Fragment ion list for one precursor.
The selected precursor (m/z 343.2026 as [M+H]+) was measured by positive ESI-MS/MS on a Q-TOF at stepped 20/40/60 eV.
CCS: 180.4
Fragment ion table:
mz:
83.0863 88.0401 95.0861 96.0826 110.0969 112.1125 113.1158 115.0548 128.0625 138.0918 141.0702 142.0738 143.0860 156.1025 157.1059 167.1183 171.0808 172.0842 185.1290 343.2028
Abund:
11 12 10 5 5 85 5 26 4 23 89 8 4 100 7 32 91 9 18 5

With [M+H]+ as the ion type, we get M = 343.2026 - 1.0073 = 342.1953.
Candidates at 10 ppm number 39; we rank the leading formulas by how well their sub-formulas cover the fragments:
C20H26N2O3 +2.9 ppm, 91%
C10H24F2N8O3 +4.0 ppm, 77%
C14H27N6O2P +5.9 ppm, 58%
C13H23FN8O2 +7.4 ppm, 58%
C17H27FN2O4 -0.5 ppm, 52%
C20H26N2O3 is favoured by the fragmentation data (+2.9 ppm; RDBE 9).
Explaining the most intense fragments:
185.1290 C9H17N2O2+, loss of C11H10O
171.0808 C12H11O+, loss of C8H16N2O2
167.1183 C9H15N2O+, loss of C11H12O2
156.1025 C8H14NO2+, loss of C12H13NO
141.0702 C11H9+, loss of C9H18N2O3
138.0918 C8H12NO+, loss of C12H15NO2
115.0548 C9H7+, loss of C11H20N2O3
112.1125 C7H14N+, loss of C13H13NO3
83.0863 C6H11+, loss of C14H16N2O3
Matched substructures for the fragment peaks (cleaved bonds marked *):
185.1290 *CNC(=O)N1CCCC(C)(O)CC1
171.0808 *Cc1c(OC)ccc2ccccc12
167.1183 *CNC(=O)N1CCCC(*)(C)CC1
156.1025 *C(=O)N1CCCC(C)(O)CC1
It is 4-hydroxy-N-[(2-methoxynaphthalen-1-yl)methyl]-4-methylazepane-1-carboxamide, C20H26N2O3; SMILES string COc1ccc2ccccc2c1CNC(=O)N1CCCC(C)(O)CC1.
